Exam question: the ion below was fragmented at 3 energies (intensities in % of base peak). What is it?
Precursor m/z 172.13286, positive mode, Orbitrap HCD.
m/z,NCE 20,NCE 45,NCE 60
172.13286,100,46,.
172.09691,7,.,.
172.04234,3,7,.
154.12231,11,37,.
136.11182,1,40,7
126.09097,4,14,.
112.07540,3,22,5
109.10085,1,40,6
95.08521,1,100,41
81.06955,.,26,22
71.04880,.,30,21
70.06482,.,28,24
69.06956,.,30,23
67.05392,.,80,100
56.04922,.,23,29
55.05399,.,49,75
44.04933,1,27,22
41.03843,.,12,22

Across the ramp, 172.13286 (C9H18NO2+) is the base peak at the low end and 67.05392 (C5H7+) at the high end.
PRECURSOR_TYPE: [M+H]+
Composition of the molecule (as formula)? C9H17NO2
Deduced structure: CC1CNCCC1CCC(=O)O
